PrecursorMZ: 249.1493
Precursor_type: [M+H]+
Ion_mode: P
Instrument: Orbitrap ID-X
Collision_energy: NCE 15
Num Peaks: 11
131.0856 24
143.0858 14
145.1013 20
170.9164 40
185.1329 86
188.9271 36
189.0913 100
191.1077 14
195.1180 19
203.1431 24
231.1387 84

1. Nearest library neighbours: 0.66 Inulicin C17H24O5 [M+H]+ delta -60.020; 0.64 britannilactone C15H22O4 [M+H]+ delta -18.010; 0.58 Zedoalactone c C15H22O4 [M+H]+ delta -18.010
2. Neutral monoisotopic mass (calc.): 248.1412
3. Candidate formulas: C8H20N6OS (+0.4 ppm), C12H21FO4 (-1.5 ppm), C15H20O3 (+3.1 ppm); 4 CHNOPSFCl formulas within 5 ppm
4. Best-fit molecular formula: C15H20O3
5. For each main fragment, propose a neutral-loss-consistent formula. 231.1387 C15H19O2+, 189.0913 C12H13O2+, 185.1329 C14H17+
6. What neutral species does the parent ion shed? H2O (water) to 231.1387
7. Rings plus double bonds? 6
8. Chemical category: Prenol lipids / Terpene lactones
9. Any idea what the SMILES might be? C=C1C(=O)OC23C1CCC(C)C2CCC1(C)OC13
10. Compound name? Arteannuin B
11. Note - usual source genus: Artemisia
